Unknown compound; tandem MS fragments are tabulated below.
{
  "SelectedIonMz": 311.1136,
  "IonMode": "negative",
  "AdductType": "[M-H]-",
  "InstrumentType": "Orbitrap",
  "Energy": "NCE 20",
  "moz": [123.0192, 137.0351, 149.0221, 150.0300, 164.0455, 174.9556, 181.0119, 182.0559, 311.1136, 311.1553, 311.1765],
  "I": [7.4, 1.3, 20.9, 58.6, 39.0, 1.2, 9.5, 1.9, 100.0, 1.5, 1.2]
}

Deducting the [M-H]- adduct from the precursor gives 311.1136 + 1.0073 = 312.1209 Da.
24 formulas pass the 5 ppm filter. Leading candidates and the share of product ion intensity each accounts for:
C11H16F4N4O2 -0.2 ppm, 21%
C9H13FN10O2 +0.6 ppm, 91%
C10H17N8O2P -1.1 ppm, 91%
C16H16N4O3 -4.4 ppm, 92%
C16H16N4O3 explains the most fragment signal, so it is taken as the formula (-4.4 ppm, 11 rings plus double bonds).
How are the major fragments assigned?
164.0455 C7H6N3O2-, loss of C9H9NO
150.0300 C6H4N3O2-, loss of C10H11NO
149.0221 C6H3N3O2-, loss of C10H12NO
Substructure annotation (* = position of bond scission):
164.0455 *Cn1cnc2onc(C)c2c1=O
150.0300 *n1cnc2onc(C)c2c1=O
149.0221 *n1cnc2onc(C)c2c1=O
Final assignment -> N-(4-ETHYLPHENYL)-2-{3-METHYL-4-OXO-4H,5H-[1,2]OXAZOLO[5,4-D]PYRIMIDIN-5-YL}ACETAMIDE, C16H16N4O3, CCc1ccc(NC(=O)Cn2cnc3onc(C)c3c2=O)cc1
